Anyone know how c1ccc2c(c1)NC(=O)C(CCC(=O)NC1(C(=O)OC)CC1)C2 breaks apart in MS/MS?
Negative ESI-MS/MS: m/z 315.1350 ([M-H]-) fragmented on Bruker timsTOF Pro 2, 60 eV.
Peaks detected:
82.030 16 C4H4NO-
108.048 2
116.050 11 C8H6N-
118.067 5 C8H8N-
124.041 34 C6H6NO2-
124.048 6
128.047 3 C6H8O3-
131.037 3
144.045 100 C9H6NO-
146.060 23 C9H8NO-
157.052 4
158.061 20 C10H8NO-
